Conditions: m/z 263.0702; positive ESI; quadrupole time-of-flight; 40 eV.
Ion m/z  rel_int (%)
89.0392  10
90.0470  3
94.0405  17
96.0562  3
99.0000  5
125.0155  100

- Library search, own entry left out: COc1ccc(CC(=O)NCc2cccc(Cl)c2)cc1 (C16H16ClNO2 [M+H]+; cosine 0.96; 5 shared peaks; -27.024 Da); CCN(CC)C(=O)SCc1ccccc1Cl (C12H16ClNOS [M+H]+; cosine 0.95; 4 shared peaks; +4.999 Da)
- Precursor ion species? [M+H]+
- Proposed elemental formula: C12H11ClN4O
- Class-specific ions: 125.0155 = chlorobenzyl
- Functional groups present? amide; benzene ring; aryl chloride
- Proposed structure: Nc1nccnc1C(=O)NCc1cccc(Cl)c1
- What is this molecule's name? 3-amino-N-[(3-chlorophenyl)methyl]pyrazine-2-carboxamide
